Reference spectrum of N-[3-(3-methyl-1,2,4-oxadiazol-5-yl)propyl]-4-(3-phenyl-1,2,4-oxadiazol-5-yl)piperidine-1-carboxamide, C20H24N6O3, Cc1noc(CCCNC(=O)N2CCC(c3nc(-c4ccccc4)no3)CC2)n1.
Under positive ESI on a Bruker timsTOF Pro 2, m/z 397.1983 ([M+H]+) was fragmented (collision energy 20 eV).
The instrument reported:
BEGIN PEAKS
112.0763:39 = C6H10NO+
145.0406:49 = C8H5N2O+
168.0777:465 = C7H10N3O2+
228.1136:25 = C13H14N3O+
230.1295:1000 = C13H16N3O+
256.1089:199 = C14H14N3O2+
397.1987:471 = C20H25N6O3+
END PEAKS
Ion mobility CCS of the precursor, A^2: 185.6
